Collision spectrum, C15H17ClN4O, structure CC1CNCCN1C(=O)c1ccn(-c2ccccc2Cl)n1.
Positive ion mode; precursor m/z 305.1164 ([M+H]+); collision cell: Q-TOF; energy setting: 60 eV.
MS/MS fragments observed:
DOMINANT [> 30 %]: m/z 142.0528 [C9H6N2+]
INTERMEDIATE [5–30 %]: m/z 75.0233 [C6H3+],110.9998 [C6H4Cl+],114.0339,115.0416,141.0452 [C9H5N2+],150.0108,204.0320 [C10H7ClN3+],205.0166 [C10H6ClN2O+]
MINOR [≤ 5 %]: m/z 122.9998,170.0484
CCS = 170.2
